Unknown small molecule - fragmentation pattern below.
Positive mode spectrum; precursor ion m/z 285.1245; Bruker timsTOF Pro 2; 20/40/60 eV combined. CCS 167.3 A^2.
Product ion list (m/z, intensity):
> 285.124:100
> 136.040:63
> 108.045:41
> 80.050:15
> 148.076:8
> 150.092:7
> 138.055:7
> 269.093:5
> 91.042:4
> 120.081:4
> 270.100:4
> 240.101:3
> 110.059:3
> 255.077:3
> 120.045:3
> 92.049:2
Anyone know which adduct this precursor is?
[M+H]+
Formula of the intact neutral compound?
C16H16N2O3
Predicted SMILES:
O=c1cc(C)c(C(=O)N2CCOc3cc(C)ccc32)c[nH]1
